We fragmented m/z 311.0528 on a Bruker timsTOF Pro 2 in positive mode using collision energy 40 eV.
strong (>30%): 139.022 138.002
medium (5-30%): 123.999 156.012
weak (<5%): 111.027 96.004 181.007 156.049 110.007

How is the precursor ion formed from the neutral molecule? [M+H]+. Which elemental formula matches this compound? C13H14N2O3S2. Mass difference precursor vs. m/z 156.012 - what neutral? C7H9NOS. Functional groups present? carboxylic acid; amide; thiophene; thiazole. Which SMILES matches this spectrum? s1cc(C(=O)O)nc1CCNC(=O)c1ccc(CC)s1. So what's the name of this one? 2-{2-[(5-ethylthiophen-2-yl)formamido]ethyl}-1,3-thiazole-4-carboxylic acid.
